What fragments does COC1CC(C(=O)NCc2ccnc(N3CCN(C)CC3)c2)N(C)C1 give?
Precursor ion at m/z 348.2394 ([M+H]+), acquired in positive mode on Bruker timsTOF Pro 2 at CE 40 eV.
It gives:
Peak,peak_mz,Relative
1,114.0918,100
2,82.0657,70
3,148.0876,53
4,291.1826,30
5,112.0761,12
6,178.0983,8
7,84.0817,6
